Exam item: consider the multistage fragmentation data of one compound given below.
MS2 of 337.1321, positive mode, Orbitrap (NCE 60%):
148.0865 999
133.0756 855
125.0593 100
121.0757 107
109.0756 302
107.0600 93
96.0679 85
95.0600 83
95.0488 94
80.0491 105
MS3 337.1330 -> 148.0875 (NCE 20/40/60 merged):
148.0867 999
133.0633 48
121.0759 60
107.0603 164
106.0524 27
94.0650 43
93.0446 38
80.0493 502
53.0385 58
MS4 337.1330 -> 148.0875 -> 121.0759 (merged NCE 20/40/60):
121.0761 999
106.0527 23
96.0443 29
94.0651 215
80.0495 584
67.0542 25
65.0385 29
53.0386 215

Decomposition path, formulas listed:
C15H21N4O3S+ -(C7H11NO3S)-> C8H10N3+ -(CHN)-> C7H9N2+
Q: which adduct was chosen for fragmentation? [M+H]+. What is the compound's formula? C15H20N4O3S. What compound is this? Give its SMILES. C1C(c2cn(C)cn2)C(N)CN1S(=O)(=O)c1cccc(OC)c1.
